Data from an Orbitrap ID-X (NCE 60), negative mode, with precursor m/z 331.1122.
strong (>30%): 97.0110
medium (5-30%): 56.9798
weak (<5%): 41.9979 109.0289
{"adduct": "[M-H]-", "candidate_formulas": "C17H20N2O3S (0.0 ppm), C12H23F2O6P (-1.7 ppm), C12H23F3N2OS2 (-2.8 ppm); 38 CHNOPSFCl formulas within 5 ppm", "formula": "C17H20N2O3S", "fragments": "109.0289 C6H5O2-, 41.9979 CNO-", "smiles": "Cc1csc(C(=O)NCC2CCN(C(=O)c3ccoc3)CC2)c1"}
